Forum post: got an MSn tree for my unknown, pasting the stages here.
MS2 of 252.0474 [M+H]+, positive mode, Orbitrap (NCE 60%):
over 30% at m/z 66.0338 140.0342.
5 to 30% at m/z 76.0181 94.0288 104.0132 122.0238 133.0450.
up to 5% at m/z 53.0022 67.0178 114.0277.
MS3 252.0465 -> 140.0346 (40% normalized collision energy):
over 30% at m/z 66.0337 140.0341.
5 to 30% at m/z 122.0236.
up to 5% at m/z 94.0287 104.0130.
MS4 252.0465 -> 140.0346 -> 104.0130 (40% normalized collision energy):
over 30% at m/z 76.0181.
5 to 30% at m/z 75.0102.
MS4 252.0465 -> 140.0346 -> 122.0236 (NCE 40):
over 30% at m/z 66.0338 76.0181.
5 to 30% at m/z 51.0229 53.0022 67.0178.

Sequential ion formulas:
C12H8F2NO3+ -(C6H2F2)-> C6H6NO3+ -(H4O2)-> C6H2NO+
C12H8F2NO3+ -(C6H2F2)-> C6H6NO3+ -(H2O)-> C6H4NO2+
Q: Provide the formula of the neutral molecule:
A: C12H7F2NO3
Q: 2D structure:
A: O=C(O)c1ccnc(Oc2ccc(F)cc2F)c1
